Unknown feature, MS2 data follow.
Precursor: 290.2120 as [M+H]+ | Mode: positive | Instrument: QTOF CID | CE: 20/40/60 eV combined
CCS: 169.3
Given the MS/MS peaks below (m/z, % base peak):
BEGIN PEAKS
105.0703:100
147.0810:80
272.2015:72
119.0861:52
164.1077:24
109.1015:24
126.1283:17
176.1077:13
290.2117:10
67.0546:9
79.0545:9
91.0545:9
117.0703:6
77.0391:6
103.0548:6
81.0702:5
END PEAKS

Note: [M+H]+ assumed; M = 290.2120 - 1.0073 = 289.2047 Da.
A 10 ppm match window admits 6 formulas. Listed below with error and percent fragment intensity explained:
C11H27N7S -0.5 ppm, 15%
C18H27NO2 +1.9 ppm, 100%
C11H24FN7O +7.2 ppm, 15%
Note: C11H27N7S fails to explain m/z 272.2015, but C18H27NO2 accounts for it as C18H26NO+.
Record: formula C18H27NO2; mass accuracy +1.9 ppm; RDBE 6; chosen by fragment support.
Formulas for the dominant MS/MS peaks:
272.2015 C18H26NO+, loss of water (H2O)
164.1077 C10H14NO+, loss of C8H14O
147.0810 C10H11O+, loss of C8H17NO
119.0861 C9H11+, loss of C9H17NO2
105.0703 C8H9+, loss of C10H19NO2
Fragment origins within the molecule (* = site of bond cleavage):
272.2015 *C1CCCCC1(C)CNC(=O)CCc1ccc(C)cc1
164.1077 *NC(=O)CCc1ccc(C)cc1
147.0810 *C(=O)CCc1ccc(C)cc1
119.0861 *CCc1ccc(C)cc1
Our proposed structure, Cc1ccc(CCC(=O)NCC2(C)CCCCC2O)cc1, matches the formula C18H27NO2.
